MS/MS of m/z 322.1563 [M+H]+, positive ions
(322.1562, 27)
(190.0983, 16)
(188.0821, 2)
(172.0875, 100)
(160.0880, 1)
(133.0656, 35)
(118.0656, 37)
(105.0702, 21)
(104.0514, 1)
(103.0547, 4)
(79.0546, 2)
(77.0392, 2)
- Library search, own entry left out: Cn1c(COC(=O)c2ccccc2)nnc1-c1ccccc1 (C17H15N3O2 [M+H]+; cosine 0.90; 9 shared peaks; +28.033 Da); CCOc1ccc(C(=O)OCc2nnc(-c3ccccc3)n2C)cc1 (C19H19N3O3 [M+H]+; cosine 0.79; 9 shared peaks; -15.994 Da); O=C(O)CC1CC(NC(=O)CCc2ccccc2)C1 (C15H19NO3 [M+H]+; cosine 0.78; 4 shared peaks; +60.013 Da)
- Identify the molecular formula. C19H19N3O2
- Which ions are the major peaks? 172.0875 C10H10N3+; 133.0656 C9H9O+; 105.0702 C8H9+
- Detected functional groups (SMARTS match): ester, benzene ring
- SMILES: Cc1cccc(C(=O)OCc2nnc(-c3ccccc3)n2C)c1C
- Molecule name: (4-methyl-5-phenyl-4H-1,2,4-triazol-3-yl)methyl 2,3-dimethylbenzoate
- Which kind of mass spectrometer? Bruker timsTOF Pro 2
- Collision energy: 40 eV
